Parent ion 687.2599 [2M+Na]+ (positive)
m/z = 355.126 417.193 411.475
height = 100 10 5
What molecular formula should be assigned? C15H19F3N2O3
Formula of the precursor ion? C30H38F6N4NaO6+
MS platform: Bruker timsTOF Pro 2
Which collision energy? 40 eV
Collision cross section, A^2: 254.3
